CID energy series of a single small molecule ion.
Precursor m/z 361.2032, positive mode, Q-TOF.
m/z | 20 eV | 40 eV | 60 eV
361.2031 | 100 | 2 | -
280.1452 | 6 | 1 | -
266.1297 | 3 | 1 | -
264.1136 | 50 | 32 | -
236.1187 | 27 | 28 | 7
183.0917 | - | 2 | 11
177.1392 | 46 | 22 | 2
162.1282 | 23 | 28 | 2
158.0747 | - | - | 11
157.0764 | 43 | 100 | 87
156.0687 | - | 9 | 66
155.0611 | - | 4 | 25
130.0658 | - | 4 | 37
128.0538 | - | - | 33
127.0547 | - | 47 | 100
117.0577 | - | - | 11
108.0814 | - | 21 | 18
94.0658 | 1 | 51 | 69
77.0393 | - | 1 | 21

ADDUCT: [M+H]+
FRAGMENTS: 264.1136 C16H14N3O+; 236.1187 C15H14N3+; 177.1392 C11H17N2+; 162.1282 C11H16N+; 157.0764 C10H9N2+; 156.0687 C10H8N2+; 155.0611 C10H7N2+; 130.0658 C9H8N+
FORMULA: C22H24N4O
SMILES: Cn1cccc1C1CCCCCN1C(=O)c1cnnc(-c2ccccc2)c1
